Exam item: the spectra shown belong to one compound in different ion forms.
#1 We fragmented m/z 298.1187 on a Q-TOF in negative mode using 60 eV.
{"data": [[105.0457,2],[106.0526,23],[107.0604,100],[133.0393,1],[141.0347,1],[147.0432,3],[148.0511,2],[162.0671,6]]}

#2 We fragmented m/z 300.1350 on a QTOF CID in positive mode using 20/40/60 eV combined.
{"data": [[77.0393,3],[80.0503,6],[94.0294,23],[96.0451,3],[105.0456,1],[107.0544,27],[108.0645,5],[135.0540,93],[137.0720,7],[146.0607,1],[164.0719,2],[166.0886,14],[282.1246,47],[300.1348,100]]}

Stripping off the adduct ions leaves 299.1260 from 298.1187 as [M-H]-; 299.1277 from 300.1350 as [M+H]+.
{"formula": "C16H17N3O3", "fragments": "from the [M+H]+ precursor, 282.1246 C16H16N3O2+, 166.0886 C9H12NO2+, 137.0720 C7H9N2O+, 135.0540 C7H7N2O+, 77.0393 C6H5+", "smiles": "O=C(O)c1ccc(CN(C)C(=O)c2cnc(C)nc2C)cc1"}
